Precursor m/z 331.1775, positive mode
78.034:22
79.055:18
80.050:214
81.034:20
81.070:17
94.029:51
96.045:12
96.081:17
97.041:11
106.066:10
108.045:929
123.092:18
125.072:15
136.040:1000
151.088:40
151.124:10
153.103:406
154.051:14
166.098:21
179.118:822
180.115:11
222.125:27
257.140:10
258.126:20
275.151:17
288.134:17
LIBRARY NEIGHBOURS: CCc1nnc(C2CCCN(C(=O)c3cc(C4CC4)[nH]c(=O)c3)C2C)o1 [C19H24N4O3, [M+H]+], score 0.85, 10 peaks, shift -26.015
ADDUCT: [M+H]+
NEUTRAL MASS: 330.1692
CANDIDATE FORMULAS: C14H23FN4O4 (-0.3 ppm), C17H22N4O3 (+3.1 ppm), C9H27ClN8OS (-4.5 ppm), C14H26ClF3N2O (+5.0 ppm), C12H20F2N8O (-7.8 ppm); 38 CHNOPSFCl formulas within 10 ppm
FORMULA: C17H22N4O3
FRAGMENTS: 179.118 C10H15N2O+, 153.103 C8H13N2O+, 136.040 C7H6NO2+, 108.045 C6H6NO+, 80.050 C5H6N+
SMILES: CCc1nnc(C2CCCN(C(=O)c3ncoc3C3CC3)C2C)o1
INSTRUMENT: Bruker timsTOF Pro 2
COLLISION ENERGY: 40 eV
CCS: 178.0
